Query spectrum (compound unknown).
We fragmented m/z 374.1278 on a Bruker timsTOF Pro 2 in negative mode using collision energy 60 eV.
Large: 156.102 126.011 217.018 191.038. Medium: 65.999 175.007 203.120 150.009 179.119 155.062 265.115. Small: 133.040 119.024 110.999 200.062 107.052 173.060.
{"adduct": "[M-H]-", "formula": "C19H22ClN3O3", "smiles": "Cc1c(C(=O)N2CCCC(CCC(=O)O)C2)cnn1-c1cccc(Cl)c1"}
